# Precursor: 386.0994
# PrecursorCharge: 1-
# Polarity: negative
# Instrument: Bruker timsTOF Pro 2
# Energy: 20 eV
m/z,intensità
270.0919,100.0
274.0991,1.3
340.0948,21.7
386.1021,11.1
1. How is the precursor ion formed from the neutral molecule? [M+HCOO]-
2. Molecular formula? C12H18F3N3O3S
3. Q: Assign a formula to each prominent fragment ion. 340.0948 C12H17F3N3O3S-, 270.0919 C11H16N3O3S-
4. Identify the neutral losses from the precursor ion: CH2O2 (formic acid from the adduct) to 340.0948
5. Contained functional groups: alcohol, sulfonamide, piperidine, pyrazole, trifluoromethyl
6. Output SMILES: CCn1cc(S(=O)(=O)N2CCC(C(O)C(F)(F)F)CC2)cn1
